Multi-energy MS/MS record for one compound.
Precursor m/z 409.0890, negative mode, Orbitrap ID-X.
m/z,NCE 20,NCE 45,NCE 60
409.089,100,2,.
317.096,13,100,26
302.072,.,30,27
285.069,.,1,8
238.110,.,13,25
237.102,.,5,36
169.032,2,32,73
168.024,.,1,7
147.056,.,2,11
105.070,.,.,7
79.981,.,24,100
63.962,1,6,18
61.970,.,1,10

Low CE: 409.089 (C18H21N2O5S2-) most intense. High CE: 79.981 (H2NO2S-) most intense.
Question: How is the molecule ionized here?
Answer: [M-H]-
Question: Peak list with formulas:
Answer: 317.096 C16H17N2O3S-, 302.072 C15H14N2O3S-, 169.032 C8H9O2S-, 147.056 C8H7N2O-, 79.981 H2NO2S-, 63.962 O2S-, 61.970 NOS-
Question: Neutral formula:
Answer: C18H22N2O5S2
Question: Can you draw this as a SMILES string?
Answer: COc1ccc(N2CCCS2(=O)=O)cc1NS(=O)(=O)c1ccc(C)cc1C
